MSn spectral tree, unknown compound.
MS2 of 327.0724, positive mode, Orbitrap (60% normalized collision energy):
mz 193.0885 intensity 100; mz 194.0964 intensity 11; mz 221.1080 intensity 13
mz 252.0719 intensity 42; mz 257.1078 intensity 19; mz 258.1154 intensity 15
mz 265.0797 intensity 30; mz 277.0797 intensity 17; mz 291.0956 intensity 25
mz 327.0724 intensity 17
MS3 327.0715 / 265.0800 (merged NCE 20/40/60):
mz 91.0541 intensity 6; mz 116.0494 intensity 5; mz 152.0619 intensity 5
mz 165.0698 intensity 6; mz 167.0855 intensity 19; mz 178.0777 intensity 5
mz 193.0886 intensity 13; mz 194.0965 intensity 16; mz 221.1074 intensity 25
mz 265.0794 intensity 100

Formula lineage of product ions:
C18H16ClN2S+, minus C2H3Cl gives C16H13N2S+
- Selected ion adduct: [M+H]+
- Which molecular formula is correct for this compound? C18H15ClN2S
- Candidate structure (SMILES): ClC1CSc2nc(-c3ccccc3)c(-c3ccccc3)n2C1
- Compound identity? 6-Chloro-2,3-diphenyl-6,7-dihydro-5H-imidazo[2,1-b][1,3]thiazine
